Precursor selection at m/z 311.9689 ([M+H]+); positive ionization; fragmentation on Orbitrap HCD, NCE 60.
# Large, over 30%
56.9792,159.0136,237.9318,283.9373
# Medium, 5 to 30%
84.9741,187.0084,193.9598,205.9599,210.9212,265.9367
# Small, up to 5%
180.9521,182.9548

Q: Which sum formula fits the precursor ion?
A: C12H11BrNO2S+
Q: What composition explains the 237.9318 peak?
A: C9H5BrNS+
Q: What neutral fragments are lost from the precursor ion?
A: C2H4 (ethylene) to 283.9373; C3H6O2 (C3H6O2 (methyl acetate or propionic acid)) to 237.9318
Q: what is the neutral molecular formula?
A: C12H10BrNO2S
Q: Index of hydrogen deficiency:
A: 8
Q: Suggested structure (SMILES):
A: CCOC(=O)c1csc(-c2ccccc2Br)n1
